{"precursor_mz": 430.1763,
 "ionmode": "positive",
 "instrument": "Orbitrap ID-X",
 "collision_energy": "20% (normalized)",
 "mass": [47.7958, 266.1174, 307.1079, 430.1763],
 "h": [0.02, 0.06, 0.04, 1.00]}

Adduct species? [M+H]+. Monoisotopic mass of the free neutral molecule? 429.1689. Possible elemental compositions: C25H23N3O4 (+0.4 ppm), C16H32ClN3O6S (-2.4 ppm), C17H27F4N3O3S (-4.4 ppm); 80 CHNOPSFCl formulas within 5 ppm. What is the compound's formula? C25H23N3O4. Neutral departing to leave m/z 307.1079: C7H9NO. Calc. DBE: 16. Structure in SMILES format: COc1ccc(-c2cc(C(=O)NN=C(C)c3ccc(C)o3)c3ccccc3n2)c(OC)c1.
